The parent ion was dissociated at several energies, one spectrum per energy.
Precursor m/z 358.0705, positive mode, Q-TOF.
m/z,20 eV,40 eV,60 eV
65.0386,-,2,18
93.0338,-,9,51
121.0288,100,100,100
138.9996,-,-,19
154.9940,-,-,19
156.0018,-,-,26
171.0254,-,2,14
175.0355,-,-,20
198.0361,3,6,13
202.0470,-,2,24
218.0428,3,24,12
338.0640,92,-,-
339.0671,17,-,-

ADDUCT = [M+H]+
FRAGMENTS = 338.0640 C16H11F3NO4+, 198.0361 C9H6F2NO2+, 171.0254 C8H5F2O2+, 156.0018 C7H2F2O2+, 154.9940 C7HF2O2+, 138.9996 C7HF2O+, 121.0288 C7H5O2+, 93.0338 C6H5O+
FORMULA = C16H11F4NO4
SMILES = COC(=O)c1cc(NC(=O)c2ccccc2OC(F)F)c(F)cc1F
